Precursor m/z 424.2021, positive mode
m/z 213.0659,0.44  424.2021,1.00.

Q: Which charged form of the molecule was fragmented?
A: [M+H]+
Q: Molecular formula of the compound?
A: C27H25N3O2
Q: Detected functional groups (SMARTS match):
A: amide; benzene ring; pyrimidine
Q: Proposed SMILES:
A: O=C(Cn1cnc(-c2ccccc2)cc1=O)NCCC(c1ccccc1)c1ccccc1
Q: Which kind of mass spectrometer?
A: Orbitrap ID-X
Q: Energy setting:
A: NCE 20
